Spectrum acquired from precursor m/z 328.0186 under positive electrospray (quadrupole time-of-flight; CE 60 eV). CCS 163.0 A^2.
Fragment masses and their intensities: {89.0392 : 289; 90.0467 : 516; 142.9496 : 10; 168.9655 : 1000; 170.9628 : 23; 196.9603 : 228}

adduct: [M+H]+
formula: C13H14BrNO4
groups: carboxylic acid, amide, benzene ring, morpholine, aryl bromide
smiles: Cc1cc(Br)ccc1C(=O)N1CCOC(C(=O)O)C1
